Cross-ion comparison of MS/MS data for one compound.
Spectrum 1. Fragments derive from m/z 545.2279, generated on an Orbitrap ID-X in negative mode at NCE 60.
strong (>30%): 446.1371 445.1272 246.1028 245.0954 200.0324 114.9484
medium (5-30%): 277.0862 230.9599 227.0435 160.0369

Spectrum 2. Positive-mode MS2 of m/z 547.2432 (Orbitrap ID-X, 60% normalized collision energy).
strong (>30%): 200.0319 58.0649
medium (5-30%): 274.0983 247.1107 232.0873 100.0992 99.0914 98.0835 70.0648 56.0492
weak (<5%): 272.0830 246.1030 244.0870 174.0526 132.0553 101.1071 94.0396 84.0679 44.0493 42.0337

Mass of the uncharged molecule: 546.2352 from 545.2279 as [M-H]-; 546.2359 from 547.2432 as [M+H]+.
1. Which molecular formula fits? C30H29F3N6O
2. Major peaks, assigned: from the [M+H]+ precursor, 200.0319 C9H5F3NO+; 99.0914 C5H11N2+; 70.0648 C4H8N+; 58.0649 C3H8N+; 56.0492 C3H6N+
3. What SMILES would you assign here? CCc1ccc(C(=O)Nc2cc(CN3CCN(C)CC3)cc(C(F)(F)F)c2)cc1C#Cc1cnc2ccnn2c1
